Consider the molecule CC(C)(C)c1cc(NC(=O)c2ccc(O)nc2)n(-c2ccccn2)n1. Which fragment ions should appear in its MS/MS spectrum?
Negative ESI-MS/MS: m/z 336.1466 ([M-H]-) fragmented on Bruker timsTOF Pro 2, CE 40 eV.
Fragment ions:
93.0458	4	C5H5N2-
94.0294	100	C5H4NO-
119.0234	4	C6H3N2O-
184.0403	3
215.1326	56
216.1059	4
216.1151	2
225.0791	7	C12H9N4O-
241.1095	57	C13H13N4O-
320.1091	12
336.1473	17	C18H18N5O2-
